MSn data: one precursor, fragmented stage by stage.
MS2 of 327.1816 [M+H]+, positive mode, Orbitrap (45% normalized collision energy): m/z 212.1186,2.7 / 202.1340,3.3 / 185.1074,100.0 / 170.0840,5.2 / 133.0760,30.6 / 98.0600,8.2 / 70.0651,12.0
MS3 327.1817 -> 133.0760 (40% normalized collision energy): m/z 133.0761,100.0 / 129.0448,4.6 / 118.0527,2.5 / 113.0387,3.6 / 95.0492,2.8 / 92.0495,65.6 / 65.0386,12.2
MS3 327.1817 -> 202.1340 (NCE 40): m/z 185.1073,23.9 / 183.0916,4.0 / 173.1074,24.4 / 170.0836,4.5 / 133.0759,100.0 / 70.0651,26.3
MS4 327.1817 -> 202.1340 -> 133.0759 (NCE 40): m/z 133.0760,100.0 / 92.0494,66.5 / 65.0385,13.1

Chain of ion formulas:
C18H23N4O2+ -(C10H14N2O2)-> C8H9N2+
C18H23N4O2+ -(C6H7NO2)-> C12H16N3+ -(C4H7N)-> C8H9N2+
What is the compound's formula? C18H22N4O2
Identify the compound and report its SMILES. Cn1c(C2CCCN2C(=O)C2CCCC(=O)N2)nc2ccccc21
Chemical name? (6R)-6-[2-(1-methyl-1H-1,3-benzodiazol-2-yl)pyrrolidine-1-carbonyl]piperidin-2-one
